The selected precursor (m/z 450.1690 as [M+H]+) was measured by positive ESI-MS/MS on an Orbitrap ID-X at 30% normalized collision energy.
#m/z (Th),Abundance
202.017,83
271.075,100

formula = C21H27N3O6S
precursor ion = C21H28N3O6S+
name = METHYL 4-({2-[(4-ETHOXYPHENYL)(METHYL)CARBAMOYL]PYRROLIDIN-1-YL}SULFONYL)-1-METHYL-1H-PYRROLE-2-CARBOXYLATE
smiles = CCOc1ccc(N(C)C(=O)C2CCCN2S(=O)(=O)c2cc(C(=O)OC)n(C)c2)cc1
